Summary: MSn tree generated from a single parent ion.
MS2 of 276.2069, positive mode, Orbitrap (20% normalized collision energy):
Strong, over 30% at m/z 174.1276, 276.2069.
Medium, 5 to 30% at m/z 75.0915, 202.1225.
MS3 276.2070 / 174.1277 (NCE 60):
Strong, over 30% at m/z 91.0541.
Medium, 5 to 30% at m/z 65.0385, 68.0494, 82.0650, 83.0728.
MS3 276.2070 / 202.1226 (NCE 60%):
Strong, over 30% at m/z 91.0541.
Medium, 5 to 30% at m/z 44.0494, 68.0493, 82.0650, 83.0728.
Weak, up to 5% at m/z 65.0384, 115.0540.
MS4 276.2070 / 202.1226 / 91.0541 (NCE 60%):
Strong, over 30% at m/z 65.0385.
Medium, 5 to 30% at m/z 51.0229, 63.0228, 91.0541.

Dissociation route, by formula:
C16H26N3O+, minus C4H10N2O gives C12H16N+
C16H26N3O+, minus C3H10N2 gives C13H16NO+, minus C6H9NO gives C7H7+
{"adduct": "[M+H]+", "formula": "C16H25N3O", "smiles": "C1CCC(Cc2ccccc2)(C(=O)N(C)N(C)C)CN1"}
